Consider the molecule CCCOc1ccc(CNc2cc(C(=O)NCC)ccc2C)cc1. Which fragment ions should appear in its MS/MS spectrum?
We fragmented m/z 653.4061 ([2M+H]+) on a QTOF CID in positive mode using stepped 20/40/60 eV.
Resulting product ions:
m/z (Th) | abundance (%) | ion
:--- | :--- | :---
107.049 | 55 | C7H7O+
149.097 | 77 | C10H13O+
191.119 | 37 | C11H15N2O+
327.207 | 100 | C20H27N2O2+
